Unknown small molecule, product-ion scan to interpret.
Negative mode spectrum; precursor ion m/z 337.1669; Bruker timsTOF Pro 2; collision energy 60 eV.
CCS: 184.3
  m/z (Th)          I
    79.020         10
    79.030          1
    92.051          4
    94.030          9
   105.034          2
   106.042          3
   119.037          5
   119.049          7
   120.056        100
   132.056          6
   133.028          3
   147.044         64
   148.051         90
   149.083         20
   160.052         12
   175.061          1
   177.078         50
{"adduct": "[M-H]-", "formula": "C19H22N4O2", "name": "N-{2-[5-(furan-2-yl)-4H-1,2,4-triazol-3-yl]ethyl}-3-methyl-3-phenylbutanamide", "smiles": "CC(C)(CC(=O)NCCc1nnc(-c2ccco2)[nH]1)c1ccccc1"}
